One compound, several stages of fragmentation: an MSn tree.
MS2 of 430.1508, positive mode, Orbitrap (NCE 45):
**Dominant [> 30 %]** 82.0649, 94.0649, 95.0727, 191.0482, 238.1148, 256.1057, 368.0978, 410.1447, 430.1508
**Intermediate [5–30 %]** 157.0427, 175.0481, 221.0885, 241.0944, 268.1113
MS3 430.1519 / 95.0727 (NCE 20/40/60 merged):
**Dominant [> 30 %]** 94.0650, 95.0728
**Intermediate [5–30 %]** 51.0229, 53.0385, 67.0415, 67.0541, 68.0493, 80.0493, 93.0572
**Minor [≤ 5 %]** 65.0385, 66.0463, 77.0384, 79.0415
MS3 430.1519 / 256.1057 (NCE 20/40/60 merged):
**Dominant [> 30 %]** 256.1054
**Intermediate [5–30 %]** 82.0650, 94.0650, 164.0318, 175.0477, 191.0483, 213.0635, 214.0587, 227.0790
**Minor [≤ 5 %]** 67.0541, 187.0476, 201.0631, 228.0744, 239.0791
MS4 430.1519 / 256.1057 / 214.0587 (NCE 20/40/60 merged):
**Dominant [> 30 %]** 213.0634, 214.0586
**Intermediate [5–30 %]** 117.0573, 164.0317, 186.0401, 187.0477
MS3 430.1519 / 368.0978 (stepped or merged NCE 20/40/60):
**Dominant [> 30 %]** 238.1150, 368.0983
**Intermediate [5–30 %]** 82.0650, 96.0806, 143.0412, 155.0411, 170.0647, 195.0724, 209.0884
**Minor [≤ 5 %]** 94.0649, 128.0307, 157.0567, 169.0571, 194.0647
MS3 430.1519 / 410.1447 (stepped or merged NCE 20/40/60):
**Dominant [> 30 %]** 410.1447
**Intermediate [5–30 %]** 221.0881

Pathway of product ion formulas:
C18H23F3N5O2S+, minus C6H10N2O2S gives C12H13F3N3+, minus C3H6 gives C9H7F3N3+
C18H23F3N5O2S+, minus FH gives C18H22F2N5O2S+
{"adduct": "[M+H]+", "formula": "C18H22F3N5O2S", "smiles": "CC(C)n1cnc(S(=O)(=O)N2CCC3CN(c4ccc(C(F)(F)F)cn4)CC32)c1"}
